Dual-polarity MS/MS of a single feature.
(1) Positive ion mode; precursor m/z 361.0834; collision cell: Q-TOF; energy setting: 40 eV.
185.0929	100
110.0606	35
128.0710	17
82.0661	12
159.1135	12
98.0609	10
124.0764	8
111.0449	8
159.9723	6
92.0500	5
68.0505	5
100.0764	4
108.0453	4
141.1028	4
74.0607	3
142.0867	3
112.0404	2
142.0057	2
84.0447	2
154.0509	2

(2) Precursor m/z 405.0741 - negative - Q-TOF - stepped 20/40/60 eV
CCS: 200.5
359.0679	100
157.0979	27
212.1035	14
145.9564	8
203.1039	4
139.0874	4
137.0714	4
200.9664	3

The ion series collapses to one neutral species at 360.0761 from 361.0834 as [M+H]+; 360.0759 from 405.0741 as [M+HCOO]-.
Which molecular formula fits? C14H18Cl2N4O3. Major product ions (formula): from the [M+HCOO]- precursor, 359.0679 C14H17Cl2N4O3-, 212.1035 C9H14N3O3-, 157.0979 C7H13N2O2-, 145.9564 C5H2Cl2N-, 139.0874 C7H11N2O-. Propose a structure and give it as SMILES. n1cc(Cl)c(CNC(=O)N2CC(O)C(CC(=O)NC)C2)c(Cl)c1.
